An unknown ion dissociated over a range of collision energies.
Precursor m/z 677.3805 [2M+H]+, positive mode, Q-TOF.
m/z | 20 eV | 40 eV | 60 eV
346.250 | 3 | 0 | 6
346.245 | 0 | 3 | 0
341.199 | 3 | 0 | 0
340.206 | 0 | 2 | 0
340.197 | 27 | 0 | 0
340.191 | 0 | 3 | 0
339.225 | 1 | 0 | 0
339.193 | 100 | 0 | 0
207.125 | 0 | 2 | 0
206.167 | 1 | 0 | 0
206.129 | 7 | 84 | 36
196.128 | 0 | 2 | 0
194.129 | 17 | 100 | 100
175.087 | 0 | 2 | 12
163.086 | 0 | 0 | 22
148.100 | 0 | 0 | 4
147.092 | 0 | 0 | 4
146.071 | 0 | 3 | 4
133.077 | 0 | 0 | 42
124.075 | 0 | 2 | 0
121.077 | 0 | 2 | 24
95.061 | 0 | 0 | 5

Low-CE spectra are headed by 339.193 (C18H23N6O+); high-CE spectra are headed by 194.129 (C10H16N3O+).
1. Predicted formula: C18H22N6O
2. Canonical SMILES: c1cc(C#N)c(NCC2CCC(=O)N(C)C2c2cnn(C)c2)nc1C
